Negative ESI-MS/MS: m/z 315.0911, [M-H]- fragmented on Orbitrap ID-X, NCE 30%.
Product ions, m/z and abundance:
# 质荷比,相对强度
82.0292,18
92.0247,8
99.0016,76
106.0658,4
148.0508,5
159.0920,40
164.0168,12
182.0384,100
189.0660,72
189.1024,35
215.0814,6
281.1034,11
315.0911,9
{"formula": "C15H16N4O2S", "smiles": "Cc1ccccc1NC(=O)N1CCN(c2nccs2)C(=O)C1"}
